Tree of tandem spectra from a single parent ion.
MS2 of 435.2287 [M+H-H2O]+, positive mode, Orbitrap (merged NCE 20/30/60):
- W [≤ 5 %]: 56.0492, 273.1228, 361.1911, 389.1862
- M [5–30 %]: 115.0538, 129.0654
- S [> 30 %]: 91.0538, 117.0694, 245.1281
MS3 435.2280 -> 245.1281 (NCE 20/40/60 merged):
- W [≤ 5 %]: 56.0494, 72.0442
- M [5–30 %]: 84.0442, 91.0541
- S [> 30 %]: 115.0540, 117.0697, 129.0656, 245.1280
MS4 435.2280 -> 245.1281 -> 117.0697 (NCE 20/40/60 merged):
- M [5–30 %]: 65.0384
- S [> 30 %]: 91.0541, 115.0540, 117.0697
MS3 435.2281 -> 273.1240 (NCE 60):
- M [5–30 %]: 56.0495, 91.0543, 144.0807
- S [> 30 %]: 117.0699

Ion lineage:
C26H31N2O4+ -(C12H14O2)-> C14H17N2O2+ -(C5H8N2O2)-> C9H9+
C26H31N2O4+ -(C11H14O)-> C15H17N2O3+
Q: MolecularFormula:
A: C26H32N2O5
Q: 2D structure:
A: CCOC(=O)C(CCc1ccccc1)NC(C)C(=O)N(CC(=O)O)C1Cc2ccccc2C1
Q: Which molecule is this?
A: Delapril
